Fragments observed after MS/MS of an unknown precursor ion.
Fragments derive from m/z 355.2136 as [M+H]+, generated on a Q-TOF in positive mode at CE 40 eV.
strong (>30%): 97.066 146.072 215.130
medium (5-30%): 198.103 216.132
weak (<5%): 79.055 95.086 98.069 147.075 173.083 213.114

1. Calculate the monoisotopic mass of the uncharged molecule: 354.2056
2. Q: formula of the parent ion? C20H27N4O2+
3. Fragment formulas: 215.130 C12H15N4+, 213.114 C12H13N4+, 198.103 C12H12N3+, 146.072 C8H8N3+, 97.066 C6H9O+
4. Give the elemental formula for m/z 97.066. C6H9O+
5. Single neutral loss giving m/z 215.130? C8H12O2
6. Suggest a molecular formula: C20H26N4O2
7. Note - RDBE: 10
8. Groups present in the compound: amide, aniline nitrogen, benzene ring, pyrrolidine
9. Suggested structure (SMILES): O=C(CCC1CCCOC1)Nc1nc2ccccc2nc1N1CCCC1
10. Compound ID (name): 3-(oxan-3-yl)-N-[3-(pyrrolidin-1-yl)quinoxalin-2-yl]propanamide
